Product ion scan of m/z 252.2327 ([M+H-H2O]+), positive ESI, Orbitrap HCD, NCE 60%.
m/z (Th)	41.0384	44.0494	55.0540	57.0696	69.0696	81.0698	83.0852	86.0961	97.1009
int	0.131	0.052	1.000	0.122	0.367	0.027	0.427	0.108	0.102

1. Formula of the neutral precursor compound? C16H31NO2
2. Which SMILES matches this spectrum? C1CC(C(=O)NCC(C)(O)CC)CCC1CCCC
